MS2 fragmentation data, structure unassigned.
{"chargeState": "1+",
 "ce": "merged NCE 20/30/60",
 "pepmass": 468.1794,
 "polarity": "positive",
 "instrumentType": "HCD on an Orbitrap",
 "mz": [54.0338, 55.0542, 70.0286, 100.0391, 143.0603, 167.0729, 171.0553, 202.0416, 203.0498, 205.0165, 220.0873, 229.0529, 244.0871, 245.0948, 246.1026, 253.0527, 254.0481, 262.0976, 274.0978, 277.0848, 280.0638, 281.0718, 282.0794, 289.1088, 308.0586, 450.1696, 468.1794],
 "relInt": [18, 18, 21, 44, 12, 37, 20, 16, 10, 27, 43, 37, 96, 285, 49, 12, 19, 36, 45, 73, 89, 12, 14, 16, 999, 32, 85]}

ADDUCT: [M+H]+
PRECURSOR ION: C24H27ClN5O3+
FORMULA: C24H26ClN5O3
SMILES: O=C(CCCCCCNC(=O)c1cnc(N(c2ccccc2)c2ccccc2Cl)nc1)NO
NAME: Citarinostat
